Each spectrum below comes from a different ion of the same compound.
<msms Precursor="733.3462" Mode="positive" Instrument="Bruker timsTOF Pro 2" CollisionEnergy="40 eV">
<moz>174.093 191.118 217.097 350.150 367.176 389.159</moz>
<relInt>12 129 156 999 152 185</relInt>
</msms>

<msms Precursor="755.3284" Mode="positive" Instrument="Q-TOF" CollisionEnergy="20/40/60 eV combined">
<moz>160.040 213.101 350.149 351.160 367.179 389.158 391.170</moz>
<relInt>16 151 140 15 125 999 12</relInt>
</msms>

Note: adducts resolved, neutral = 366.1695 from 733.3462 as [2M+H]+; 366.1696 from 755.3284 as [2M+Na]+.
{"formula": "C20H22N4O3", "fragments": "from the [2M+H]+ precursor, 367.176 C20H23N4O3+, 350.150 C20H20N3O3+, 217.097 C12H13N2O2+, 191.118 C11H15N2O+", "smiles": "CC(=O)Nc1cccc2c1CCN(C(=O)Nc1ccc(C)c(C(N)=O)c1)C2", "name": "N-(3-carbamoyl-4-methylphenyl)-5-acetamido-1,2,3,4-tetrahydroisoquinoline-2-carboxamide"}
